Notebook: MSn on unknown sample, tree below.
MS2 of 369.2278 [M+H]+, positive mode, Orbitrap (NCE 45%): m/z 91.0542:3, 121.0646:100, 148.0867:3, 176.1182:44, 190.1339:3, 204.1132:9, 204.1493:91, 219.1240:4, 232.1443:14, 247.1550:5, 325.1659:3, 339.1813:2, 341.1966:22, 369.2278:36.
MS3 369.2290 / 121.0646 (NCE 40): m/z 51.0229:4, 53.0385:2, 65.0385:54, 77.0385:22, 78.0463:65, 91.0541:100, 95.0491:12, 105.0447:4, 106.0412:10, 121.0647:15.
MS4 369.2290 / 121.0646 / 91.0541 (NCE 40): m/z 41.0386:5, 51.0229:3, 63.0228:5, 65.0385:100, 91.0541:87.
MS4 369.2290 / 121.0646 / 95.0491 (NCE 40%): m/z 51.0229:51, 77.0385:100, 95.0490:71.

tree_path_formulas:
C21H29N4O2+, minus C13H20N4O gives C8H9O+, minus CH2O gives C7H7+
C21H29N4O2+, minus C13H20N4O gives C8H9O+, minus C2H2 gives C6H7O+
1. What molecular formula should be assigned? C21H28N4O2
2. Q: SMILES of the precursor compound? CCN(CC)c1ncc2c(n1)CCC(C(=O)NCc1cccc(OC)c1)C2
3. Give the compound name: 2-(DIETHYLAMINO)-N-[(3-METHOXYPHENYL)METHYL]-5,6,7,8-TETRAHYDROQUINAZOLINE-6-CARBOXAMIDE
